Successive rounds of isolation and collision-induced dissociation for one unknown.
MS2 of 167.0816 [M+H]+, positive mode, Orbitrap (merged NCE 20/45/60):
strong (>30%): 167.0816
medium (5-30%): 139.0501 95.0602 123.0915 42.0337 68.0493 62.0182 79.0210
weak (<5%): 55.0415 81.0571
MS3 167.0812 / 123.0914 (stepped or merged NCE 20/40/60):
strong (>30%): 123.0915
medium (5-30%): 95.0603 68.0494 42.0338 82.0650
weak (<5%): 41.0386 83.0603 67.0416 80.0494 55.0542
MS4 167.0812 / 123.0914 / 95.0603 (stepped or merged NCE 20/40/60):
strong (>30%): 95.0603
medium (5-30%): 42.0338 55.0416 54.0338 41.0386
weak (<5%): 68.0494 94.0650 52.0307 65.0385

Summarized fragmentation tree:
C8H11N2O2+, minus CO2 gives C7H11N2+, minus C2H4 gives C5H7N2+
FORMULA	C8H10N2O2
SMILES	C1Cc2nn(C)c(C(=O)O)c2C1
